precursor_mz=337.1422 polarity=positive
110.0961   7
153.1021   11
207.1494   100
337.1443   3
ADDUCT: [M+H]+
FORMULA: C16H21ClN4O2
PRECURSOR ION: C16H22ClN4O2+
GROUPS: lactam; tertiary amine; piperidine; pyrimidine; aryl chloride
SMILES: O=C1C(N2CCC(Oc3ncc(Cl)cn3)CC2)CCN1C1CC1
INSTRUMENT: Orbitrap ID-X
COLLISION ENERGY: NCE 20%
